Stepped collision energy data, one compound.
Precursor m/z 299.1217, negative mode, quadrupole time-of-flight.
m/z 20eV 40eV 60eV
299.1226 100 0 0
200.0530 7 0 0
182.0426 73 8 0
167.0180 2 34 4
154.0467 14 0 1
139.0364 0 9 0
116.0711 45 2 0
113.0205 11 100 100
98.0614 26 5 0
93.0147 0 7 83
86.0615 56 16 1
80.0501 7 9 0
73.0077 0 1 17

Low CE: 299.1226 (C14H17F2N2O3-) most intense. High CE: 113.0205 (C6H3F2-) most intense.
1. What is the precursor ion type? [M-H]-
2. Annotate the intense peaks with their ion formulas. 182.0426 C9H6F2NO-; 154.0467 C8H6F2N-; 116.0711 C5H10NO2-; 113.0205 C6H3F2-; 98.0614 C5H8NO-; 93.0147 C6H2F-; 86.0615 C4H8NO-; 73.0077 C6H-
3. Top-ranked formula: C14H18F2N2O3
4. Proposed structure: CC(NC(=O)N1CCOC(CO)C1)c1ccc(F)c(F)c1
